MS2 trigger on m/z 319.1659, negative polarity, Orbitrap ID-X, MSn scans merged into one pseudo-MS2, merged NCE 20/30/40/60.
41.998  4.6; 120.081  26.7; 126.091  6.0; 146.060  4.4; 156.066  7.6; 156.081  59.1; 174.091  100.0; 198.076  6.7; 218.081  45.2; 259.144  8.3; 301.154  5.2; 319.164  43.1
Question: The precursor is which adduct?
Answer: [M-H]-
Question: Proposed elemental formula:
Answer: C17H24N2O4
Question: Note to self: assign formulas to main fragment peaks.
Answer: 218.081 C12H12NO3-, 174.091 C11H12NO-, 156.081 C11H10N-
Question: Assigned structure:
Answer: CCc1ccccc1NC(=O)CC(NCC1CCCO1)C(=O)O
